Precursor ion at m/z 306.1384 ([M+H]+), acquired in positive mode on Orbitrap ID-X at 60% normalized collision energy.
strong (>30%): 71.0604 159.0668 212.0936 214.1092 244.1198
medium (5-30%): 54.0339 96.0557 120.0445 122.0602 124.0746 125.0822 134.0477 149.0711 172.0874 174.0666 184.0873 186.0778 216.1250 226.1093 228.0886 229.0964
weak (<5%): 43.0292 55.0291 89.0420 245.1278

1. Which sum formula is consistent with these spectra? C14H19N5OS
2. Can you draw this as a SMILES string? CCSC(C)c1nc(N)nc(Nc2ccccc2OC)n1
3. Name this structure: 6-[1-(ethylsulfanyl)ethyl]-N-(2-methoxyphenyl)-1,3,5-triazine-2,4-diamine
